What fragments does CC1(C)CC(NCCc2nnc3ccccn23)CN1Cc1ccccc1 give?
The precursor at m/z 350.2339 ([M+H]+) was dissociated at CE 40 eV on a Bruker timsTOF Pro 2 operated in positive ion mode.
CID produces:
91.0546; 688
94.0529; 79
120.0804; 111
132.0810; 112
133.0637; 407
134.0718; 487
146.0719; 999
149.1068; 47
161.1082; 438
163.0982; 229
188.1448; 69
203.1158; 254
